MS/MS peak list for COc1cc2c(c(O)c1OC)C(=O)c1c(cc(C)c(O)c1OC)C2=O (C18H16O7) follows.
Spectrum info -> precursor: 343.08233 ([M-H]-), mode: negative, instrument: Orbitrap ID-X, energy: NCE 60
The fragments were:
202.02614(0.099)
214.02617(0.233)
242.02103(1.000)
257.00830(0.084)
270.01584(0.767)
285.03943(0.901) [C15H9O6-]
298.01077(0.630)
313.03427(0.577) [C16H9O7-]
